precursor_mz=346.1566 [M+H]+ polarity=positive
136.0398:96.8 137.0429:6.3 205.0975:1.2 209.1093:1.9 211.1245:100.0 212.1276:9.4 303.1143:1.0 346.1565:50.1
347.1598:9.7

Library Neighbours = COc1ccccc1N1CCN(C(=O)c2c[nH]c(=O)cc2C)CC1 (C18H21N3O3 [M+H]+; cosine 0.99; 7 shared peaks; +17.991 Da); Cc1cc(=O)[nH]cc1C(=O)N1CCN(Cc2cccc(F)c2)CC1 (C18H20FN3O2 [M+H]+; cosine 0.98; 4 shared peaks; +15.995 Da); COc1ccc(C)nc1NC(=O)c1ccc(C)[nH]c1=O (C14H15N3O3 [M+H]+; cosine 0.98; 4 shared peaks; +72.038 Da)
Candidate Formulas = C10H22ClF2N7O2 (+0.5 ppm), C18H20FN3O3 (+1.3 ppm), C13H23F4N3OS (-1.4 ppm); 59 CHNOPSFCl formulas within 10 ppm
Formula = C18H20FN3O3
Rdbe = 10
Smiles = COc1cc(F)ccc1N1CCN(C(=O)c2c[nH]c(=O)cc2C)CC1
Instrument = Bruker timsTOF Pro 2
Collision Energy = 20 eV
Ccs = 186.0
